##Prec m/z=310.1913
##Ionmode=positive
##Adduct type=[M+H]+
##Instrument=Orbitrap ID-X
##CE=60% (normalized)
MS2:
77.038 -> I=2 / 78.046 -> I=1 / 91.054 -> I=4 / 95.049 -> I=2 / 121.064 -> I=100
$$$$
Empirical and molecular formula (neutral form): C19H23N3O. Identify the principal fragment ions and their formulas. 121.064 C8H9O+; 91.054 C7H7+. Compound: N-(1-butyl-1H-benzimidazol-2-yl)-N-(4-methoxybenzyl)amine. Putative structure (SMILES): CCCCn1c(NCc2ccc(OC)cc2)nc2ccccc21.
